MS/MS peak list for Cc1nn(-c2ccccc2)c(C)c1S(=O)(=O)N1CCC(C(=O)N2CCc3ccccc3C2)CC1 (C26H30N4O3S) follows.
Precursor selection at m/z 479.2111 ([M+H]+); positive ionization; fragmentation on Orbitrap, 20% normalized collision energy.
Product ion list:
S [>30%] at m/z 307.111; 479.209.
M [5-30%] at m/z 134.096; 235.054; 318.127; 346.122.
